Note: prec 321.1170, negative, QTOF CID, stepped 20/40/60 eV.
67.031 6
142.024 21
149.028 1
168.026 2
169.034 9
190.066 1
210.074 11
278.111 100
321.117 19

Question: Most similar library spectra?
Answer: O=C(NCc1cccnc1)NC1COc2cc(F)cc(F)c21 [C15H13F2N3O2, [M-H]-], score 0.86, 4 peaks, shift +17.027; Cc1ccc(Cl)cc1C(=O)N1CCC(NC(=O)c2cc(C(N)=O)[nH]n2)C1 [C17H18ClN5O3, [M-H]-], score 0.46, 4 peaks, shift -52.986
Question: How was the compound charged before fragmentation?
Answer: [M-H]-
Question: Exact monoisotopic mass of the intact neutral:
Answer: 322.1241
Question: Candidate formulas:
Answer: C15H16F2N4O2 (+0.4 ppm), C10H14N10O3 (-2.4 ppm), C11H23N4O3PS (+4.4 ppm), C9H18F4N4O4 (-6.6 ppm), C13H18N6O2S (+9.6 ppm); 52 CHNOPSFCl formulas within 10 ppm
Question: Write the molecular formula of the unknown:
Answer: C15H16F2N4O2
Question: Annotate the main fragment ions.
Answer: 278.111 C14H14F2N3O-, 210.074 C11H10F2NO-, 67.031 C3H3N2-
Question: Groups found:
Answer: urea, benzene ring, imidazole, aryl fluoride
Question: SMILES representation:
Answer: N(C(=O)NCCCn1ccnc1)C1COc2cc(F)cc(F)c21
